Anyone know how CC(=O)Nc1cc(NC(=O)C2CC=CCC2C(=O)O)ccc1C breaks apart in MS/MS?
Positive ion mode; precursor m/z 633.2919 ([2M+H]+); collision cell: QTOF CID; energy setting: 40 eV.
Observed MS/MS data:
30-100%: 165.1029, 299.1402
5-30%: 257.1273, 317.1493
0-5%: 271.1453
